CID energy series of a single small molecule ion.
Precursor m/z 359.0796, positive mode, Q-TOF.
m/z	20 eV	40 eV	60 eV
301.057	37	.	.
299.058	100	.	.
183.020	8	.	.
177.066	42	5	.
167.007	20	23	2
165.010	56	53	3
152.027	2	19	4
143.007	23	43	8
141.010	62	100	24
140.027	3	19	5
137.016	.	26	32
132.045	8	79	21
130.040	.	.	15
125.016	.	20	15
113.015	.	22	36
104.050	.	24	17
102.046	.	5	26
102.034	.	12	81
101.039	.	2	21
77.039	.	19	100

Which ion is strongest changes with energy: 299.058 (C16H12ClN2O2+) at the low end, 77.039 (C6H5+) at the high end.
1. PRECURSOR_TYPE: [M+H]+
2. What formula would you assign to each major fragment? 299.058 C16H12ClN2O2+, 177.066 C9H9N2O2+, 165.010 C9H6ClO+, 152.027 C8H7ClN+, 140.027 C7H7ClN+, 137.016 C8H6Cl+, 132.045 C8H6NO+, 125.016 C7H6Cl+
3. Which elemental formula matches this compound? C18H15ClN2O4
4. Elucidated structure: N#Cc1ccc(OCC(=O)NC(CC(=O)O)c2ccccc2Cl)cc1
